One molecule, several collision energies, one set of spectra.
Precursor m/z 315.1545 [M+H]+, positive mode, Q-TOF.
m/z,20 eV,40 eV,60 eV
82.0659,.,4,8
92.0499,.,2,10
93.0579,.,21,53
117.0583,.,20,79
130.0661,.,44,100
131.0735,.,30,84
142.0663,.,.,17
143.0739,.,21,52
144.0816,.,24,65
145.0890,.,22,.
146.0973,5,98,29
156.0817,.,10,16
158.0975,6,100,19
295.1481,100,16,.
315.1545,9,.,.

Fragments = 295.1481 C15H23N2O2S+; 145.0890 C10H11N+; 131.0735 C9H9N+
Formula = C15H23FN2O2S
Smiles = C1CC(F)(Cc2ccccn2)CCN1S(=O)(=O)CC(C)C
Name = 2-{[4-fluoro-1-(2-methylpropanesulfonyl)piperidin-4-yl]methyl}pyridine
